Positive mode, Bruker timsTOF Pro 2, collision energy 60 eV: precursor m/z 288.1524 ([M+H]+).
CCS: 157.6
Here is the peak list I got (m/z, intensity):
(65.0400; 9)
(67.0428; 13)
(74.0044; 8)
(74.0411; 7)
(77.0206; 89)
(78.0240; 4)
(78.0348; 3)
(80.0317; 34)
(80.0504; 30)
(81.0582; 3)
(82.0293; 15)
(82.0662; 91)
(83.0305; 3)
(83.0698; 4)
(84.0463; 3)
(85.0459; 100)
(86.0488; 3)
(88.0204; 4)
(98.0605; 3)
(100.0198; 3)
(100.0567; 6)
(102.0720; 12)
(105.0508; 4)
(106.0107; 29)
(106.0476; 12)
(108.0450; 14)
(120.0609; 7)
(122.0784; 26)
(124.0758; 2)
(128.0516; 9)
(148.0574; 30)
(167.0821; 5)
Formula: C13H19F2N3O2
Name: (2S)-2-(difluoromethyl)-N-[2-(3,5-dimethyl-1,2-oxazol-4-yl)ethyl]pyrrolidine-1-carboxamide
Smiles: Cc1noc(C)c1CCNC(=O)N1CCCC1C(F)F
